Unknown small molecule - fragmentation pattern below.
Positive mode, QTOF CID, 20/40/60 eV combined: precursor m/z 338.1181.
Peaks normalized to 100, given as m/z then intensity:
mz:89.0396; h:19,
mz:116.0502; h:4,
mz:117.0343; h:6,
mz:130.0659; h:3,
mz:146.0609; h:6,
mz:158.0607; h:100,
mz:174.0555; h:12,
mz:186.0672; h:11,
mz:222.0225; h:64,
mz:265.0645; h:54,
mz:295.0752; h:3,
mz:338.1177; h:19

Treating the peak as [M+H]+ leaves a neutral of 338.1181 - 1.0073 = 337.1108 Da.
Elemental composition C15H19N3O4S (+3.5 ppm, RDBE 8), picked from 67 formulas within 10 ppm.
Working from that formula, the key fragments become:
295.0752 C13H15N2O4S+, loss of C2H5N
265.0645 C12H13N2O3S+, loss of C3H7NO
222.0225 C10H8NO3S+, loss of C5H12N2O
158.0607 C10H8NO+, loss of C5H12N2O3S
146.0609 C9H8NO+, loss of C6H12N2O3S
116.0502 C8H6N+, loss of C7H14N2O4S
Possible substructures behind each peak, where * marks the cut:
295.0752 *C(=O)CN(C)S(=O)(=O)c1ccc(-c2coc(C)n2)cc1
265.0645 *CN(C)S(=O)(=O)c1ccc(-c2coc(C)n2)cc1
222.0225 *S(=O)(=O)c1ccc(-c2coc(C)n2)cc1
158.0607 *c1ccc(-c2coc(C)n2)cc1
It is N,N-dimethyl-2-[N-methyl-4-(2-methyl-1,3-oxazol-4-yl)benzenesulfonamido]acetamide, C15H19N3O4S; SMILES string N(C)(CC(=O)N(C)C)S(=O)(=O)c1ccc(-c2coc(C)n2)cc1.
